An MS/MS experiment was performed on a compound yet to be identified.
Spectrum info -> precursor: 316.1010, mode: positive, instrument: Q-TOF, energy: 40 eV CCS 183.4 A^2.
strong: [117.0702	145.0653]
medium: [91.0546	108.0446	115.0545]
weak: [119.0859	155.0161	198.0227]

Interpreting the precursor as [M+H]+ gives M = 316.1010 - 1.0073, i.e. 315.0937 Da.
10 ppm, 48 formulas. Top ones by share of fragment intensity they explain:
C10H17N7OS2 +0.4 ppm, 99%
C14H18FNO4S -1.1 ppm, 100%
C15H11F2N5O +1.8 ppm, 99%
C17H17NO3S +2.6 ppm, 100%
C14H21NO3S2 -8.1 ppm, 100%
In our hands C17H17NO3S and C14H21NO3S2 covered the product ions equally; we went with C17H17NO3S (+2.6 ppm, RDBE 10).
Subformula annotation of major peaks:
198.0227 C8H8NO3S+, loss of C9H10
145.0653 C10H9O+, loss of C7H9NO2S
117.0702 C9H9+, loss of C8H9NO3S
115.0545 C9H7+, loss of C8H11NO3S
91.0546 C7H7+, loss of C10H11NO3S; benzyl/tropylium
Substructures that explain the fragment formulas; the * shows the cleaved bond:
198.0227 *C(=O)Nc1ccc(S(C)(=O)=O)cc1
145.0653 *C(=O)c1ccc2c(c1)CCC2
117.0702 *c1ccc2c(c1)CCC2
115.0545 *c1ccc2c(c1)CCC2
It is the C17H17NO3S compound drawn as CS(=O)(=O)c1ccc(NC(=O)c2ccc3c(c2)CCC3)cc1.
